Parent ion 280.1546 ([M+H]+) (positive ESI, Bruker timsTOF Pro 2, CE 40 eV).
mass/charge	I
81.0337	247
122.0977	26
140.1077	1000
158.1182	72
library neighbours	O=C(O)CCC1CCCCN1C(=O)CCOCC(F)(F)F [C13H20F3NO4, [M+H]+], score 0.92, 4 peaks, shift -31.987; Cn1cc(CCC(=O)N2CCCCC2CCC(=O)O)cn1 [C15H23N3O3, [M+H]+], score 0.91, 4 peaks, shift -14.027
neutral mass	279.1471
candidate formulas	C15H21NO4 (+1.0 ppm), C13H23F2NOS (+1.7 ppm), C8H18F5N5 (-3.3 ppm), C10H22ClN5O2 (+4.0 ppm); 13 CHNOPSFCl formulas within 10 ppm
formula	C15H21NO4
smiles	O=C(O)CCC1CCCCN1C(=O)CCc1ccco1
